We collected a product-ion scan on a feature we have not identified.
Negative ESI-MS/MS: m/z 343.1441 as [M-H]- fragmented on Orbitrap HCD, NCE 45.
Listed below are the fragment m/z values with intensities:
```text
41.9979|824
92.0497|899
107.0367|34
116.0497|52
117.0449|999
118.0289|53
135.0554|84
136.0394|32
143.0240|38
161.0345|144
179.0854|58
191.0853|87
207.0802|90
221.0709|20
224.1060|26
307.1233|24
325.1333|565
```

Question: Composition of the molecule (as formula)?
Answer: C22H20N2O2
Question: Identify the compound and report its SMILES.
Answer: NC(=O)c1ccccc1NC(=O)c1ccccc1CCc1ccccc1
